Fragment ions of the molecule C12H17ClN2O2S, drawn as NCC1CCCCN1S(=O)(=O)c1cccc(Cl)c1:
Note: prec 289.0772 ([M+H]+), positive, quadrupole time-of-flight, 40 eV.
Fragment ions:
large [>30%]: m/z 111.000, 174.962 [C6H4ClO2S+]
medium [5-30%]: m/z 218.005 [C8H9ClNO2S+], 139.006, 84.082 [C5H10N+]
small [<5%]: m/z 98.098 [C6H12N+], 96.082 [C6H10N+], 272.051 [C12H15ClNO2S+]
CCS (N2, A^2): 167.5
